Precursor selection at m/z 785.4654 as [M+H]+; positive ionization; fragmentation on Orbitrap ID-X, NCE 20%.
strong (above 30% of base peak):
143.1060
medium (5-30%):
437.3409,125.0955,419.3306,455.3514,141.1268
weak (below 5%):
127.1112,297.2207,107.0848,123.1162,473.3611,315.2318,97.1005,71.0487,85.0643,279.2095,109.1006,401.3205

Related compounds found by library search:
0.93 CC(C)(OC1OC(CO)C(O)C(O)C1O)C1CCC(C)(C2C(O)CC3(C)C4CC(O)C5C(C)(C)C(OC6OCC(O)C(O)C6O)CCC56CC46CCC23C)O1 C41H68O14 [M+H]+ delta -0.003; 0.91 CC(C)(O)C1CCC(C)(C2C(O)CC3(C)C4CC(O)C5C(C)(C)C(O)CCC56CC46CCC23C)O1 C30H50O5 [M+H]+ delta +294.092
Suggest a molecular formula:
C41H68O14
Q: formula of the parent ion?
C41H69O14+
What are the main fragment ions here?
455.3514 C30H47O3+; 437.3409 C30H45O2+; 419.3306 C30H43O+; 143.1060 C8H15O2+; 125.0955 C8H13O+
Chemical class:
Steroids and steroid derivatives / Steroidal glycosides
SMILES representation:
CC(C)(O)C1CCC(C)(C2C(O)CC3(C)C4CC(OC5OC(CO)C(O)C(O)C5O)C5C(C)(C)C(OC6OCC(O)C(O)C6O)CCC56CC46CCC23C)O1
Name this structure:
Astragaloside IV
Known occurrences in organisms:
Astragalus mongholicus, Astragalus membranaceus, Astragalus pterocephalus, Astragalus dissectus and 26 more
